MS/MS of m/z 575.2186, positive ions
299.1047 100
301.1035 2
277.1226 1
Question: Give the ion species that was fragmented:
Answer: [2M+Na]+
Question: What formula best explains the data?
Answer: C11H20N2O4S
Question: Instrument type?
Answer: Bruker timsTOF Pro 2
Question: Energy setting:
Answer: 20 eV
Question: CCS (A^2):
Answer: 228.2
